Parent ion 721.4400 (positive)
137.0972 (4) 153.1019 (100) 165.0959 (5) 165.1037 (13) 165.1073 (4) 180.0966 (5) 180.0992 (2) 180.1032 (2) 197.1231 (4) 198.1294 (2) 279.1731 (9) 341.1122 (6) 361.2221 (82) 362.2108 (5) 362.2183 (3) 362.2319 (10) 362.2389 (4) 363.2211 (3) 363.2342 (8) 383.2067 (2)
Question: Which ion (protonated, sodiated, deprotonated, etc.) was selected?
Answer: [2M+H]+
Question: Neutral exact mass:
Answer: 360.2161
Question: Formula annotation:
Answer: C19H28N4O3
Question: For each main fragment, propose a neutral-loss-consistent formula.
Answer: 361.2221 C19H29N4O3+, 165.1037 C9H13N2O+, 153.1019 C8H13N2O+
Question: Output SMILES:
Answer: COC1C2CC3CN(C(=O)NCC4CCOC4c4ccnn4C)C1C3C2
Question: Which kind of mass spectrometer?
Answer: Bruker timsTOF Pro 2
Question: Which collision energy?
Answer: 20/40/60 eV combined
